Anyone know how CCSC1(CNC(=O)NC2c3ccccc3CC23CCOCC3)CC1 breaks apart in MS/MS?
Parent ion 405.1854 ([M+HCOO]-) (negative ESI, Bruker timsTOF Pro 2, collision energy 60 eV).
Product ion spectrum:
- s [> 30 %]: 170.092 170.098
- m [5–30 %]: 200.109 203.138
Collision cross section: 211.4
